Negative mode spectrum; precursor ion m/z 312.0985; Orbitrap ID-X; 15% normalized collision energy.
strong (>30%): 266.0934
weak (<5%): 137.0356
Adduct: [M+HCOO]-
Formula: C15H13N3O2
Fragments: 266.0934 C15H12N3O2-; 137.0356 C6H5N2O2-
Smiles: O=C(NCc1cc2ccccc2[nH]1)c1cc[nH]c(=O)c1
